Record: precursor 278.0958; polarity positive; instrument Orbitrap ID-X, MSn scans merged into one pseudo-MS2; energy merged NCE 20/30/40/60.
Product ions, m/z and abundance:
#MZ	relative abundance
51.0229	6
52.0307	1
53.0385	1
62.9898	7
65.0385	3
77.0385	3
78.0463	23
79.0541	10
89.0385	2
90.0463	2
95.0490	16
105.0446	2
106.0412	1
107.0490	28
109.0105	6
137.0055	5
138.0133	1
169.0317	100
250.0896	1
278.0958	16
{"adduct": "[M+H]+", "neutral_mass": "277.0885", "precursor_ion": "C13H16N3O2S+", "fragments": "169.0317 C8H9O2S+, 109.0105 C6H5S+, 79.0541 C6H7+, 78.0463 C6H6+, 62.9898 CH3OS+", "diagnostic_ions": "77.0385 = phenyl", "formula": "C13H15N3O2S", "rdbe": "8", "groups": "sulfone; benzene ring", "smiles": "S(C)(=O)(=O)c1ccccc1Cn1cc(C2CC2)nn1"}
